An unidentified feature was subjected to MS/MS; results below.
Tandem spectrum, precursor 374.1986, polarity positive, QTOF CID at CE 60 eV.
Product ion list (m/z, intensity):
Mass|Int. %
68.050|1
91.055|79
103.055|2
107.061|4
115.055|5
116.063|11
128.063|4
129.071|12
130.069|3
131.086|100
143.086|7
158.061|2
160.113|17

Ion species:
[M+H]+
Anyone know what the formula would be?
C22H23N5O
2D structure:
Cc1ccc2c(c1)c(=O)n(C)c1nnc(CN3CCCC3c3ccccc3)n21
